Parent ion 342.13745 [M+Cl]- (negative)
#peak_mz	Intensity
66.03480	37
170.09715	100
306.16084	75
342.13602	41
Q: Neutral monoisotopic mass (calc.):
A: 307.1685
Q: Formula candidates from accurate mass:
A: C9H19F2N9O (0.0 ppm), C11H25N5O3S (+0.8 ppm), C19H21N3O (-1.3 ppm), C12H18FN9 (+3.7 ppm); 7 CHNOPSFCl formulas within 5 ppm
Q: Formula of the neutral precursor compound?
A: C19H21N3O
Q: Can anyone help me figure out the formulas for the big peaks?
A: 306.16084 C19H20N3O-; 170.09715 C12H12N-; 66.03480 C4H4N-
Q: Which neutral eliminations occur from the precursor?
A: ClH (hydrogen chloride) to 306.16084
Q: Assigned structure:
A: CC(C)c1cc(C(=O)NCCn2cccc2)c2ccccc2n1
Q: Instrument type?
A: Orbitrap ID-X, MSn scans merged into one pseudo-MS2
Q: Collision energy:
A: merged NCE 15/20/40/60
